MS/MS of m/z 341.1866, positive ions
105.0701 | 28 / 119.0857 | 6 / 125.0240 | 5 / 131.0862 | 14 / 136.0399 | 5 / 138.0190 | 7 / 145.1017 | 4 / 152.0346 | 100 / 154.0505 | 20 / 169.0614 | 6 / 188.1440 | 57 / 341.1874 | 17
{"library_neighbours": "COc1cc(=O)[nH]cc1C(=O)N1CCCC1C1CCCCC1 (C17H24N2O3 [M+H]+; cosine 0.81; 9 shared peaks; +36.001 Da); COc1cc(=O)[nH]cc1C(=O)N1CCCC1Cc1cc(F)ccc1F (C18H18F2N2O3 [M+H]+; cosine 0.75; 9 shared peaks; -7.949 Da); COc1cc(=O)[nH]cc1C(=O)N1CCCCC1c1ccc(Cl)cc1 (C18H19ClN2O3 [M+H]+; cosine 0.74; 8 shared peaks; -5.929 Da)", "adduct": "[M+H]+", "formula": "C20H24N2O3", "smiles": "COc1cc(=O)[nH]cc1C(=O)N1CCCCCC1c1cccc(C)c1", "instrument": "Bruker timsTOF Pro 2", "collision_energy": "40 eV", "ccs": "183.7"}
